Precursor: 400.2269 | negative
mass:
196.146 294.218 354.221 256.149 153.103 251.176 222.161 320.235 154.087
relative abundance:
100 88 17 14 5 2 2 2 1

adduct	[M+HCOO]-
candidate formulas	C18H33N3O2S (-1.8 ppm), C16H32F3N3S (+5.0 ppm), C23H30FNO (-6.9 ppm); 28 CHNOPSFCl formulas within 10 ppm
formula	C18H33N3O2S
precursor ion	C19H34N3O4S-
fragments	354.221 C18H32N3O2S-; 294.218 C16H28N3O2-; 196.146 C10H18N3O-
neutral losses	CH2O2 (formic acid from the adduct) to 354.221
groups	amide, tertiary amine, thioether
smiles	CC(C)CCC(=O)NCC(=O)NCC1(N2CCSCC2)CCCC1
instrument	Bruker timsTOF Pro 2
collision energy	40 eV
ccs	196.5
